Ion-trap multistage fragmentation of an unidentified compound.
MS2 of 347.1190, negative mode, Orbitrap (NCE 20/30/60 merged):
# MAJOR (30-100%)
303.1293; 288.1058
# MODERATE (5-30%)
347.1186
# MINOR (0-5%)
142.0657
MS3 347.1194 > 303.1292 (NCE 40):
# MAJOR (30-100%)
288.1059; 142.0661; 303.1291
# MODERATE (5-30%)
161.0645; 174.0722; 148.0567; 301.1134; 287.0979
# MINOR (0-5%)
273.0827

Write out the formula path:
C21H16FN2O2- -(CO2)-> C20H16FN2-
{"adduct": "[M-H]-", "formula": "C21H17FN2O2", "smiles": "Cc1c(Cc2ccc3ccccc3n2)c2cc(F)ccc2n1CC(=O)O"}
